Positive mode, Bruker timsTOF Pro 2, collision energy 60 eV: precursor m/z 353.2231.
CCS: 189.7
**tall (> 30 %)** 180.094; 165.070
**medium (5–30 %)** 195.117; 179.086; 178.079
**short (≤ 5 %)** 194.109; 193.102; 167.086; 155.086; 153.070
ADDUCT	[M+H]+
FORMULA	C22H28N2O2
SMILES	C(NC(=O)N1CCCC(CO)C1)(c1cccc(C)c1)c1cccc(C)c1
